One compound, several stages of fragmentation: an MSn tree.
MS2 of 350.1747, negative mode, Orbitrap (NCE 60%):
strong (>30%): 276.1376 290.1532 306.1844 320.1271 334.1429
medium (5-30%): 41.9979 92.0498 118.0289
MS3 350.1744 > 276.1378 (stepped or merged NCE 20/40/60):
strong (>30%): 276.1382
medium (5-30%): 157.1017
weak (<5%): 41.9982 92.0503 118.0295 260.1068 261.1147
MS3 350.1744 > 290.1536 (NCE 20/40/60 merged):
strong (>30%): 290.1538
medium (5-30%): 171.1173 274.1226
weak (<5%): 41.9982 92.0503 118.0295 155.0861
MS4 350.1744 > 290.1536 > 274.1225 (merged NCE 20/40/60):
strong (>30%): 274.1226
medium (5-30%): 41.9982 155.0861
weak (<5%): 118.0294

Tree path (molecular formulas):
C22H24NO3- -(C3H6O2)-> C19H18NO-
C22H24NO3- -(C2H4O2)-> C20H20NO- -(CH4)-> C19H16NO-
1. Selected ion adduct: [M-H]-
2. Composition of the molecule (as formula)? C22H25NO3
3. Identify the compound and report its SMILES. CC1(C)CCC(C)(C)c2cc(C(=O)Nc3ccc(C(=O)O)cc3)ccc21
